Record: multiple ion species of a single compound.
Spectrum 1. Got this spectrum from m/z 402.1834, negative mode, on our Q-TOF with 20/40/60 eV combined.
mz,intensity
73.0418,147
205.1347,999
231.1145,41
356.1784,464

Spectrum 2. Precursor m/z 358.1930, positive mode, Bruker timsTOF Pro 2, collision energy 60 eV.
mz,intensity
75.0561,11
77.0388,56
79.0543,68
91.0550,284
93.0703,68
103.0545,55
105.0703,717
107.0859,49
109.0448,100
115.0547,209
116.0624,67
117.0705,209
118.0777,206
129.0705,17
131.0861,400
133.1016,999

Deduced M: 357.1852 from 402.1834 as [M+HCOO]-, 357.1857 from 358.1930 as [M+H]+.
Formula: C20H24FN3O2
Fragments: from the [M+HCOO]- precursor, 356.1784 C20H23FN3O2-, 205.1347 C12H17N2O-, 73.0418 C2H5N2O-
Name: N-[1-(2,5-dimethylphenyl)ethyl]-2-({[(4-fluorophenyl)methyl]carbamoyl}amino)acetamide
Smiles: Cc1ccc(C)c(C(C)NC(=O)CNC(=O)NCc2ccc(F)cc2)c1
